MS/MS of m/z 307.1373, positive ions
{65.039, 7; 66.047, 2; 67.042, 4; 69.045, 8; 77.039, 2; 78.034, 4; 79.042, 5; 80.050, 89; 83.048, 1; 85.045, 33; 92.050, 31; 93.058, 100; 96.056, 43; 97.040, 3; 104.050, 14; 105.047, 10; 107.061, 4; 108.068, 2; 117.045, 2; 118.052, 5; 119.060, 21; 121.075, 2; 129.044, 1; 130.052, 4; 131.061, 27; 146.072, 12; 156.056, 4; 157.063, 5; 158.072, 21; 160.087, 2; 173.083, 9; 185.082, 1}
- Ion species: [M+H]+
- Formulas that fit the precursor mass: C15H16F2N4O (+2.6 ppm), C14H20F2O5 (+7.0 ppm), C14H26O3S2 (-7.6 ppm), C9H21ClF2N4O3 (+9.8 ppm); 33 CHNOPSFCl formulas within 10 ppm
- So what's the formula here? C15H16F2N4O
- Which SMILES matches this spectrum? O=C(Nc1cnn(Cc2ccncc2)c1)C1CCC(F)(F)C1
- Instrument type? Bruker timsTOF Pro 2
- Energy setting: 60 eV
- CCS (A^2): 183.1
